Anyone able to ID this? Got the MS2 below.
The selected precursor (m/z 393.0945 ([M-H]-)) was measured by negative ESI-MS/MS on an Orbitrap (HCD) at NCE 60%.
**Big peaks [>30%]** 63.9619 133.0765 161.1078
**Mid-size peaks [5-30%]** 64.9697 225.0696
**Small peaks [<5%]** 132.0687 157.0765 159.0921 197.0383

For [M-H]- the neutral molecule weighs 393.0945 + 1.0073 = 394.1018.
Entry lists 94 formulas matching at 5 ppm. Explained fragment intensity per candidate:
C18H22N2O4S2 -0.8 ppm, 100%
C13H23ClN6O2S2 +1.4 ppm, 100%
C16H16F2N6O2S -1.5 ppm, 100%
Tie-break: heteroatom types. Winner C18H22N2O4S2 (-0.8 ppm, RDBE 9); runner-up C13H23ClN6O2S2 needs more element kinds.
Top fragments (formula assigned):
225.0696 C10H13N2O2S-, loss of C8H8O2S
161.1078 C10H13N2-, loss of C8H8O4S2
133.0765 C8H9N2-, loss of C10H12O4S2
64.9697 HO2S-, loss of C18H20N2O2S
63.9619 O2S-, loss of C18H21N2O2S
Putative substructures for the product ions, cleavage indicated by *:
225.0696 *Nc1cc(N2CCCS2(=O)=O)ccc1C
We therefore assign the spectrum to c1(C)ccc(N2CCCS2(=O)=O)cc1NS(=O)(=O)CCc1ccccc1, a compound of formula C18H22N2O4S2.
